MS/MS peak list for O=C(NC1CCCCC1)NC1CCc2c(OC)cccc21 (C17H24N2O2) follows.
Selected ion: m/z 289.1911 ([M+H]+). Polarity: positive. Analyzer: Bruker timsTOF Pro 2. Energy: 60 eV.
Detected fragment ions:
+++ (>30%) | 91.0549 [C7H7+], 115.0553 [C9H7+]
++ (5-30%) | 77.0388 [C6H5+], 103.0549 [C8H7+], 104.0624 [C8H8+], 107.0501 [C7H7O+], 117.0706 [C9H9+], 119.0869 [C9H11+], 131.0499 [C9H7O+], 132.0578 [C9H8O+], 147.0814 [C10H11O+]
+ (<5%) | 128.0631 [C10H8+]
